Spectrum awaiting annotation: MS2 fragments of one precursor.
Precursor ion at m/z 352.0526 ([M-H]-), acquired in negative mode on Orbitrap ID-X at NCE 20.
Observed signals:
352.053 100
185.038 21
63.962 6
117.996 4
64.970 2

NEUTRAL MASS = 353.0601
PRECURSOR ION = C15H15ClN3O3S-
FRAGMENTS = 185.038 C7H9N2O2S-; 63.962 O2S-
FORMULA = C15H16ClN3O3S
RDBE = 9
GROUPS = amide; sulfone; benzene ring; pyrazole; aryl chloride
SMILES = Cc1ccc(Cl)cc1NC(=O)c1c2c(nn1C)CCS(=O)(=O)C2
